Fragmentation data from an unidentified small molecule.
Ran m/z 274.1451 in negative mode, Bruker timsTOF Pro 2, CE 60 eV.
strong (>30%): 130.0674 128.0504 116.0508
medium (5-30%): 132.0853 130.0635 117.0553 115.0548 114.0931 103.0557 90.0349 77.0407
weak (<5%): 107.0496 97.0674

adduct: [M-H]-
formula: C16H21NO3
groups: carboxylic acid, amide, benzene ring
smiles: CC(C)CCC(=O)N1CCCc2c(C(=O)O)cccc21
